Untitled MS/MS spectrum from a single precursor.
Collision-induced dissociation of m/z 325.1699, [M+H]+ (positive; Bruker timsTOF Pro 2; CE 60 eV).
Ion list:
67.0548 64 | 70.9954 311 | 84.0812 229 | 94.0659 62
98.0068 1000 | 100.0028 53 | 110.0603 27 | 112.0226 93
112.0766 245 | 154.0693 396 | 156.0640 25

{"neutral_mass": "324.1620", "precursor_ion": "C15H25N4O2S+", "fragments": "154.0693 C8H12NS+, 112.0766 C6H10NO+, 98.0068 C4H4NS+", "formula": "C15H24N4O2S", "rdbe": "6", "groups": "amide, urea, piperidine, thiazole", "smiles": "CC(C)(C)c1nc(CNC(=O)N2CCC(C(N)=O)CC2)cs1"}
